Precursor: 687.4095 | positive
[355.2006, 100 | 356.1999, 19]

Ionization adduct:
[2M+Na]+
Based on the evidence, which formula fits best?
C19H28N2O3
Unsaturation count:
7
MS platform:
Bruker timsTOF Pro 2
Energy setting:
40 eV
Collision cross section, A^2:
265.4
